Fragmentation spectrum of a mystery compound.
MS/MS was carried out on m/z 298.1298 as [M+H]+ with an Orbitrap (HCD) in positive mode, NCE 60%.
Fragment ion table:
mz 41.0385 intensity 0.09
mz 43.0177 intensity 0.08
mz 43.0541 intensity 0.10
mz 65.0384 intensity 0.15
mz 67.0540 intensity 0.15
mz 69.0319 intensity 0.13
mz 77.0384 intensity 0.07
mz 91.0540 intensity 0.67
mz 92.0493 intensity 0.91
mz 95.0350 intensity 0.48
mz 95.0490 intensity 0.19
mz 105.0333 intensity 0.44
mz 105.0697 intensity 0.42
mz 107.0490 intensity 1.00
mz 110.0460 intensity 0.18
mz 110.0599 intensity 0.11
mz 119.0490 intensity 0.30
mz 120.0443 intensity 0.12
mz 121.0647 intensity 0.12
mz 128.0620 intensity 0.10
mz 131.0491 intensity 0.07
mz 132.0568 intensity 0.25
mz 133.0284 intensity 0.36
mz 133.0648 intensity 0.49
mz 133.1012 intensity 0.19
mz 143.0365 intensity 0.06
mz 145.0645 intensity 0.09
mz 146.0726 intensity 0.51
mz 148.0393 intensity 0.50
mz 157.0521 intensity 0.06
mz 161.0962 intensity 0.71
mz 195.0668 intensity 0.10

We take [M+H]+, so the intact neutral weighs 298.1298 - 1.0073 = 297.1225 Da.
Considering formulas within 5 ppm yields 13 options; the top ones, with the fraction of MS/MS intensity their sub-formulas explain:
C15H15N5O2 -0.2 ppm, 100%
C15H23NOS2 +1.4 ppm, 80%
C12H16FN5O3 -4.0 ppm, 99%
C14H19NO6 +4.3 ppm, 89%
Result: C15H15N5O2 (-0.2 ppm, RDBE 11). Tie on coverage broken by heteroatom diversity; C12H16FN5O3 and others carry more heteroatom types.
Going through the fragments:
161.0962 C11H13O+, loss of C4H3N5O
146.0726 C10H10O+, loss of C5H6N5O
133.0648 C9H9O+, loss of C6H7N5O
107.0490 C7H7O+, loss of C8H9N5O
91.0540 C7H7+, loss of C8H9N5O2; benzyl/tropylium
In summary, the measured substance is CC1(C)CC(c2nc(-c3ncn[nH]3)no2)c2ccccc2O1, of composition C15H15N5O2.
